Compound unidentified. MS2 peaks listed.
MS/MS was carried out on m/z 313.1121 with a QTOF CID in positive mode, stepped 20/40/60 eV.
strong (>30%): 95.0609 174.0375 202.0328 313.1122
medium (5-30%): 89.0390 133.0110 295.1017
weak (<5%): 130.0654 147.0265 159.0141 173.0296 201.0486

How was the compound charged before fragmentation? [M+H]+
Precursor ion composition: C16H17N4OS+
Fragment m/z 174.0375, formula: C10H8NS+
Which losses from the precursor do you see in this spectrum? H2O (water) to 295.1017
What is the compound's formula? C16H16N4OS
Note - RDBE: 11
In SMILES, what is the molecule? Cc1nc(-c2ccc(C(=O)NCCc3ncc[nH]3)cc2)cs1
